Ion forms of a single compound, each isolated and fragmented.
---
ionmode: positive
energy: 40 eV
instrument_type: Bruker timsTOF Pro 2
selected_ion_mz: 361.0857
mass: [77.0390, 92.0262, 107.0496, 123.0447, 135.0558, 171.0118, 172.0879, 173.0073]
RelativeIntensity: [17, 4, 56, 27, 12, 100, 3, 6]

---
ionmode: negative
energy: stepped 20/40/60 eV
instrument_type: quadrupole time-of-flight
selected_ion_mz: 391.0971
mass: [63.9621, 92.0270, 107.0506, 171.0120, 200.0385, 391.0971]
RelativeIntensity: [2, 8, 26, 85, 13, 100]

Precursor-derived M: 392.1046 from 361.0857 as [M+H-CH3OH]+, 392.1044 from 391.0971 as [M-H]-.
Formula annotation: C18H20N2O6S. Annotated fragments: from the [M-H]- precursor, 200.0385 C8H10NO3S-, 171.0120 C7H7O3S-, 107.0506 C7H7O-, 92.0270 C6H4O-. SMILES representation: c1(S(=O)(=O)N(C)CC(=O)Nc2ccccc2C(=O)OC)ccc(OC)cc1. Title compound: methyl 2-[2-(N-methyl-4-methoxybenzenesulfonamido)acetamido]benzoate.
